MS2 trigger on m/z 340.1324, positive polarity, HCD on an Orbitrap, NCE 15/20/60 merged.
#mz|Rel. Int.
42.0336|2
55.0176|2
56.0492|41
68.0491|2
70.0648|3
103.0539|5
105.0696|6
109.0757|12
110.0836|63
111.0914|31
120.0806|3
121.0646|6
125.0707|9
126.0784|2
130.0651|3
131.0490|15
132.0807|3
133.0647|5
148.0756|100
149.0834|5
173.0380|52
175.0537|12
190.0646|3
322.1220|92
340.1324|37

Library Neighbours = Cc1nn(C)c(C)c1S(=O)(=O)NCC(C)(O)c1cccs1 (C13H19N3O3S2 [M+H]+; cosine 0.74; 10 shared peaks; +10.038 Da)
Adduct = [M+H]+
Neutral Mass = 339.1253
Candidate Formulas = C15H21N3O4S (-0.5 ppm), C14H23ClFNO5 (+0.7 ppm), C15H27ClFNS2 (-1.8 ppm), C23H17NO2 (-2.4 ppm); 29 CHNOPSFCl formulas within 5 ppm
Formula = C15H21N3O4S
Fragments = 322.1220 C15H20N3O3S+, 173.0380 C6H9N2O2S+, 148.0756 C9H10NO+, 110.0836 C6H10N2+, 56.0492 C3H6N+
Rdbe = 7
Groups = alcohol; sulfonamide; furan; pyrazole
Smiles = Cc1nn(C)c(C)c1S(=O)(=O)NCC1(O)CCCc2occc21
